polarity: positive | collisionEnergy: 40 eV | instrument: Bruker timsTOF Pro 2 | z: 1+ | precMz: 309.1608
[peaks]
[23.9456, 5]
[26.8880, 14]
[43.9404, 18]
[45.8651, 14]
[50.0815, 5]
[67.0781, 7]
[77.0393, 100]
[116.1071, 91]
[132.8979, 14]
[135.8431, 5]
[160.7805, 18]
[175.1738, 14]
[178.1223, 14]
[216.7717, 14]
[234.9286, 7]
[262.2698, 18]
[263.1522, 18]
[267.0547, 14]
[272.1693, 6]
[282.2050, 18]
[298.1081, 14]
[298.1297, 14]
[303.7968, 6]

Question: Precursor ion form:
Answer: [M+H]+
Question: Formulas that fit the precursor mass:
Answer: C13H26Cl2N4 (+0.2 ppm), C16H21FN2O3 (-0.3 ppm), C11H22ClFN6O (+2.5 ppm), C9H21FN8OS (-2.5 ppm), C11H24N4O4S (+5.5 ppm); 27 CHNOPSFCl formulas within 10 ppm
Question: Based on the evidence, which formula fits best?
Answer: C16H21FN2O3
Question: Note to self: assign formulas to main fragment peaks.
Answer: 116.1071 C6H14NO+
Question: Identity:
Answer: N-(6-fluoro-3,4-dihydro-2H-1-benzopyran-4-yl)-2,5-dimethylmorpholine-4-carboxamide
Question: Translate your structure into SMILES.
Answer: CC1CN(C(=O)NC2CCOc3ccc(F)cc32)C(C)CO1
